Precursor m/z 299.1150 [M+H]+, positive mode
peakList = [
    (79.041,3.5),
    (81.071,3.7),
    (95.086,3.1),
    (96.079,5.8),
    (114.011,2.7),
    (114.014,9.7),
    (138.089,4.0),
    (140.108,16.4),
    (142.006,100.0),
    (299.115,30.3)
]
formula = C14H19ClN2O3
precursor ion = C14H20ClN2O3+
smiles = Cn1cc(Cl)cc1C(=O)N1CCCC(CCC(=O)O)C1
instrument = Bruker timsTOF Pro 2
collision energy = stepped 20/40/60 eV
ccs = 165.9
